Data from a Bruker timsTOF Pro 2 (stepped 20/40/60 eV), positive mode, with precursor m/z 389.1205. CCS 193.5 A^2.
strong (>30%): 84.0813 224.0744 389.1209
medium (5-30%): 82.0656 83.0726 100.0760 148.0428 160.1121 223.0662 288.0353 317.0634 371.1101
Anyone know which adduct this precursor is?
[M+H]+
Candidate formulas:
C16H24N2O5S2 (+1.4 ppm), C11H17ClN10O4 (+2.4 ppm), C13H17FN6O7 (-2.7 ppm), C10H21ClN6O8 (+5.9 ppm); 163 CHNOPSFCl formulas within 10 ppm
What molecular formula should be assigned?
C16H24N2O5S2
Do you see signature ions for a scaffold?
84.0813 = tetrahydropyridinium (piperidine type)
Structure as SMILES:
c1(S(=O)(=O)N2CCCCC2)ccc(S(=O)(=O)N2CCC(CO)C2)cc1
